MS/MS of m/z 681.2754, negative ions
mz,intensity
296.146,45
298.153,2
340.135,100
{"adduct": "[2M-H]-", "formula": "C20H20FNO3", "fragments": "340.135 C20H19FNO3-; 296.146 C19H19FNO-", "groups": "carboxylic acid; amide; benzene ring; piperidine; aryl fluoride", "smiles": "CC1(c2ccccc2)CCCN(C(=O)c2ccc(C(=O)O)cc2F)C1", "instrument": "Bruker timsTOF Pro 2", "collision_energy": "40 eV", "ccs": "252.2"}
